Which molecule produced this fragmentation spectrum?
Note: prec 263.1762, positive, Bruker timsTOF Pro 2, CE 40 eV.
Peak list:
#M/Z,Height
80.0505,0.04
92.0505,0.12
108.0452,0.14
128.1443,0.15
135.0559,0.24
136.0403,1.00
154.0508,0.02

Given [M+H]+, one obtains M = 263.1762 - 1.0073 = 262.1689 Da.
8 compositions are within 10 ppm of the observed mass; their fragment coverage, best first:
C15H22N2O2 +3.0 ppm, 97%
C8H22N8S +0.4 ppm, 9%
C12H23FN2O3 -1.3 ppm, 9%
C10H23ClN6 +6.3 ppm, 9%
C8H19FN8O +8.9 ppm, 9%
The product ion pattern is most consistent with C15H22N2O2 (mass error +3.0 ppm, RDBE 6).
Observed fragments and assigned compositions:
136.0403 C7H6NO2+, loss of C8H17N
135.0559 C7H7N2O+, loss of C8H16O
128.1443 C8H18N+, loss of C7H5NO2
108.0452 C6H6NO+, loss of C9H17NO
92.0505 C6H6N+, loss of C9H17NO2
80.0505 C5H6N+, loss of C10H17NO2
These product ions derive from CCC1CCCCCN1C(=O)c1cncc(C)c1O, molecular formula C15H22N2O2.
